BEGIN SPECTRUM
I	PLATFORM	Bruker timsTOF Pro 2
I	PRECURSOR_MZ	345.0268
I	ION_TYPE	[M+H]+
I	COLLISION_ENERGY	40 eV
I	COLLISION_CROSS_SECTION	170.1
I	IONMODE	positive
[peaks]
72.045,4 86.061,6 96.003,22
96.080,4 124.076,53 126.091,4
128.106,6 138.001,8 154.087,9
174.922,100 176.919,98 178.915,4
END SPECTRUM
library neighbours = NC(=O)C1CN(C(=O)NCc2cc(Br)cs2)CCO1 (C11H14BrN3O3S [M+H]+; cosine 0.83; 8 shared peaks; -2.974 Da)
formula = C13H17BrN2O2S
precursor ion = C13H18BrN2O2S+
fragments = 174.922 C5H4BrS+, 154.087 C8H12NO2+, 138.001 C6H4NOS+, 124.076 C7H10NO+, 96.003 C5H4S+
smiles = O=C(NCc1ccc(Br)s1)N1CCOCC1C1CC1
